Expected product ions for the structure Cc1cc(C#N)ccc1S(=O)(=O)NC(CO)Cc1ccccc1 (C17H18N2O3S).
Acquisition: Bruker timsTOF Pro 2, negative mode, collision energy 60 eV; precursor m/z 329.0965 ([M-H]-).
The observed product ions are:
{63.963, 3}
{116.051, 100}
{130.055, 3}
{130.067, 2}
{131.039, 23}
{131.062, 60}
{132.046, 82}
{141.046, 12}
CCS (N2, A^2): 172.5
